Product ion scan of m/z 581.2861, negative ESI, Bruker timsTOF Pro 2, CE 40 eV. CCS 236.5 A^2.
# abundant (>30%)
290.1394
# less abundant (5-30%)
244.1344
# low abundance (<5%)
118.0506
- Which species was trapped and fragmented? [2M-H]-
- what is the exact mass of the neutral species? 291.1471
- Give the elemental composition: C16H21NO4
- Write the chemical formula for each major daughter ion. 290.1394 C16H20NO4-; 244.1344 C15H18NO2-
- Functional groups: carboxylic acid; amide; alcohol; benzene ring
- Elucidated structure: CC(O)(CNC(=O)CC1CCc2ccccc2C1)C(=O)O
